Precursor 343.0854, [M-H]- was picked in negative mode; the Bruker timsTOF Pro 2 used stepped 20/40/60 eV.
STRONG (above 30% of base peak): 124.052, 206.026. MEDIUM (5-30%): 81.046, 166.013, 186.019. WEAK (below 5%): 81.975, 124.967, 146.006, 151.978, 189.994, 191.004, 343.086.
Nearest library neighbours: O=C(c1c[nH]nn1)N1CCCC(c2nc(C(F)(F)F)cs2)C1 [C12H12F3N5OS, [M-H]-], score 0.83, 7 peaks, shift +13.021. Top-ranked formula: C14H15F3N4OS. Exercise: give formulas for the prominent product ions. 206.026 C8H7F3NS-, 186.019 C8H6F2NS-, 166.013 C8H5FNS-, 124.052 C5H6N3O-, 81.046 C4H5N2-. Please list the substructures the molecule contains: amide, piperidine, pyrazole, thiazole, trifluoromethyl. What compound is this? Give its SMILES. O=C(Cc1ccn[nH]1)N1CCCC(c2nc(C(F)(F)F)cs2)C1.
